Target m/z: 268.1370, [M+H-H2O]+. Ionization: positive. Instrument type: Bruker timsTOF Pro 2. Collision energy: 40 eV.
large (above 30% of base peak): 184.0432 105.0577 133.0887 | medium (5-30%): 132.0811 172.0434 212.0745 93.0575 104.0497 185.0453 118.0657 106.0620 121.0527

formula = C14H23NO3S
name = 1-[(4-methanesulfonylphenyl)amino]-2,3-dimethylpentan-2-ol
smiles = CCC(C)C(C)(O)CNc1ccc(S(C)(=O)=O)cc1
